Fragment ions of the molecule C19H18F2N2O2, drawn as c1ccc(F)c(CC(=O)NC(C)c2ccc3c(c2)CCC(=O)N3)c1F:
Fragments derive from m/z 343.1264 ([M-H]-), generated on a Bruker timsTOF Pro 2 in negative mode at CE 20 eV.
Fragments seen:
149.025 = 2; 150.037 = 18; 172.077 = 100; 323.121 = 8; 343.126 = 17
Collision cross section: 184.3
